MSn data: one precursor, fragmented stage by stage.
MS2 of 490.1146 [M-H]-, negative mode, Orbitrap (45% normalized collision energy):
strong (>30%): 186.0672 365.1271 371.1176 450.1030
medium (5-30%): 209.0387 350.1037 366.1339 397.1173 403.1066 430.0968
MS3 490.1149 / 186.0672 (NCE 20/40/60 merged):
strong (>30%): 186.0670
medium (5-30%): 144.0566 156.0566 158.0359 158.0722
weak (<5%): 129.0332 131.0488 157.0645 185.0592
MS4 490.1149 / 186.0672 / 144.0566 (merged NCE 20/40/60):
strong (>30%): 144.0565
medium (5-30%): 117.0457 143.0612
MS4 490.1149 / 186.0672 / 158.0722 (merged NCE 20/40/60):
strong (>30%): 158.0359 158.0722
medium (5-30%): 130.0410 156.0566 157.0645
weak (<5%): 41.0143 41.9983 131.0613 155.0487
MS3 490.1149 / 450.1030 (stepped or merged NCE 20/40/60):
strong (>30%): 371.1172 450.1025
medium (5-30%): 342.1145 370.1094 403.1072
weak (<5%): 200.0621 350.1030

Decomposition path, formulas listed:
C22H19F3N5O3S-, minus F2H2 gives C22H17FN5O3S-
What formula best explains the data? C22H20F3N5O3S. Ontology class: Organoheterocyclic compounds > Quinolines and derivatives > Quinolones and derivatives. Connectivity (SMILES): CS(=O)(=O)c1cccc(CNc2nc(Nc3ccc4c(c3)CCC(=O)N4)ncc2C(F)(F)F)c1.
